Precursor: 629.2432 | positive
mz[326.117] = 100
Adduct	[2M+Na]+
Formula	C17H18FNO3
Instrument	Bruker timsTOF Pro 2
Collision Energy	stepped 20/40/60 eV
Ccs	244.5
